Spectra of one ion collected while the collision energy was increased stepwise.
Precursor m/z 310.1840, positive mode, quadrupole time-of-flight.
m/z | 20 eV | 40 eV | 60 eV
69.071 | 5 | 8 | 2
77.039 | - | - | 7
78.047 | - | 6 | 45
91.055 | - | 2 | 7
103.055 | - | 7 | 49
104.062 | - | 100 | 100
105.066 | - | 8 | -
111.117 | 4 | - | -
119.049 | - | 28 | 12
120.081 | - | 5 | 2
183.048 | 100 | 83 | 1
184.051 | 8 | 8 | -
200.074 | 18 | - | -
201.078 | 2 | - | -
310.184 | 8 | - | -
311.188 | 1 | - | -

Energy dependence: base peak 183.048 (C9H11O2S+) at low CE -> 104.062 (C8H8+) at high CE.
adduct	[M+H]+
fragments	200.074 C9H14NO2S+, 183.048 C9H11O2S+, 104.062 C8H8+, 103.055 C8H7+, 78.047 C6H6+
formula	C17H27NO2S
smiles	CCCC(NCc1cccc(CS(C)(=O)=O)c1)C1CCC1
